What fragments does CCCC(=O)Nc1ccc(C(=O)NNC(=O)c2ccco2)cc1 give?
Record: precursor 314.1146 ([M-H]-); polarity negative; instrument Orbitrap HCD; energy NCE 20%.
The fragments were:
(151.014,3) (162.092,5) (246.087,14) (314.114,100)
